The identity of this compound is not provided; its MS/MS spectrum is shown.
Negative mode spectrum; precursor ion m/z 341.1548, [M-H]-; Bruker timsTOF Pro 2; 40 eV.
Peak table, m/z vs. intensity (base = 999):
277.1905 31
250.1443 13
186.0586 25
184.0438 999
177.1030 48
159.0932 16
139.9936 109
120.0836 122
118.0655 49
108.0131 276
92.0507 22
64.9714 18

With [M-H]- as the ion type, we get M = 341.1548 + 1.0073 = 342.1621.
The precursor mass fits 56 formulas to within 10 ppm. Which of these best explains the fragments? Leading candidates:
C15H24FN4O2P 0.0 ppm, 97%
C14H20F2N6O2 +1.4 ppm, 91%
C16H26N2O4S +2.2 ppm, 100%
C10H27N6O3PS +5.2 ppm, 93%
C9H23FN8O3S +6.7 ppm, 97%
The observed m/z 64.9714 matches HO2S-, which is contained in C16H26N2O4S and absent from C15H24FN4O2P.
The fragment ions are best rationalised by C16H26N2O4S (delta +2.2 ppm, RDBE 5).
Subformula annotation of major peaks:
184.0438 C8H10NO2S-, loss of C8H15NO2
139.9936 C6H4O2S-, loss of C10H21N2O2
118.0655 C8H8N-, loss of C8H17NO4S
108.0131 C2H6NO2S-, loss of C14H19NO2
Product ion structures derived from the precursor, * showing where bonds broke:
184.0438 *c1ccc(S(=O)(=O)NCC)cc1
139.9936 *c1ccc(S(*)(=O)=O)cc1
108.0131 *S(=O)(=O)NCC
Hence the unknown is CCNS(=O)(=O)c1ccc(C(=O)NCC(O)CC(C)(C)C)cc1, corresponding to C16H26N2O4S.
